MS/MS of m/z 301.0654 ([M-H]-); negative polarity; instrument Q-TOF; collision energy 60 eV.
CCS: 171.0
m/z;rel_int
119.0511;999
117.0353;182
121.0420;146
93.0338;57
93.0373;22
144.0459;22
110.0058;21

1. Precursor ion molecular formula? C15H13N2O3S-
2. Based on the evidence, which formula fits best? C15H14N2O3S
3. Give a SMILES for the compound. Cc1cc(C(N)=O)c(NC(=O)C2Cc3ccccc3O2)s1
